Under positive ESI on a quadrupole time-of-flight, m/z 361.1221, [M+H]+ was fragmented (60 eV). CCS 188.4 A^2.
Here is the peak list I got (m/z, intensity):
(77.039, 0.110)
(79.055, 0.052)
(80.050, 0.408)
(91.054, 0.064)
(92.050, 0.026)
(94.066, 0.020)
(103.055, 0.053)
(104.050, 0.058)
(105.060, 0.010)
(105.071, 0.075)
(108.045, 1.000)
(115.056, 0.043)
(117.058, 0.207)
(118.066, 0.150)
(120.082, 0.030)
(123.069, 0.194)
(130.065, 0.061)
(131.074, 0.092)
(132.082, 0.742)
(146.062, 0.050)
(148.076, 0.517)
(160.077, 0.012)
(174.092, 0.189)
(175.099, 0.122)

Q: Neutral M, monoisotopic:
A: 360.1144
Q: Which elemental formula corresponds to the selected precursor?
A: C18H21N2O4S+
Q: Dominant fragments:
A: 174.092 C11H12NO+, 148.076 C9H10NO+, 132.082 C9H10N+, 123.069 C7H9NO+, 118.066 C8H8N+, 117.058 C8H7N+, 108.045 C6H6NO+, 80.050 C5H6N+
Q: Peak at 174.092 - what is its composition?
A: C11H12NO+
Q: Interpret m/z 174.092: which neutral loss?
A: C7H9NO3S
Q: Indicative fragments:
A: 91.054 = benzyl/tropylium, 77.039 = phenyl
Q: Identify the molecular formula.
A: C18H20N2O4S
Q: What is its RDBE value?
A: 10
Q: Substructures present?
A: amide, methoxy, aniline nitrogen, sulfonamide, benzene ring
Q: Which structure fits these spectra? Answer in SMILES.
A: COc1ccccc1NS(=O)(=O)c1ccc2c(c1)CCCN2C(C)=O
